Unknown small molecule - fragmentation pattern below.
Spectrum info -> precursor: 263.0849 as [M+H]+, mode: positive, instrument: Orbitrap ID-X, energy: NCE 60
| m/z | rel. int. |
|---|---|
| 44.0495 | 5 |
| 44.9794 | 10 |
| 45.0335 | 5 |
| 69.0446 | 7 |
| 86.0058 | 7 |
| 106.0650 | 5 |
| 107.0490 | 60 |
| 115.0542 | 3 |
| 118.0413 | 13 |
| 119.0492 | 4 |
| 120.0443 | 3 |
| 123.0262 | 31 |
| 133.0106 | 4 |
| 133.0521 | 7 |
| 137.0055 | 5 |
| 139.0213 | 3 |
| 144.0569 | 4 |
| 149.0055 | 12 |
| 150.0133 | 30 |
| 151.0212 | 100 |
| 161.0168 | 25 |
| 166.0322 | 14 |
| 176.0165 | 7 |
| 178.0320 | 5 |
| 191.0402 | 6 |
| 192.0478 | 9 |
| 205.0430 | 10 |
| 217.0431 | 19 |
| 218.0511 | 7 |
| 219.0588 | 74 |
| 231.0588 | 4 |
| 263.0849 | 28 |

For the [M+H]+ case the neutral comes to 263.0849 - 1.0073 = 262.0776 Da.
Mass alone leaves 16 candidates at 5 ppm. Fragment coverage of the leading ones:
C13H14N2O2S +0.1 ppm, 100%
C5H16ClFN6OS -1.0 ppm, 80%
C10H15FN2O3S -4.3 ppm, 62%
Best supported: C13H14N2O2S, mass error +0.1 ppm, RDBE 8.
Which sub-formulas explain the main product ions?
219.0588 C11H11N2OS+, loss of C2H4O
217.0431 C11H9N2OS+, loss of C2H6O
205.0430 C10H9N2OS+, loss of C3H6O
161.0168 C8H5N2S+, loss of C5H10O2
86.0058 C3H4NS+, loss of C10H11NO2
Cleaved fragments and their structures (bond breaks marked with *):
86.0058 *c1csc(*)n1
These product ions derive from Oc1ccc(-c2csc(N3CCOCC3)n2)cc1, molecular formula C13H14N2O2S.
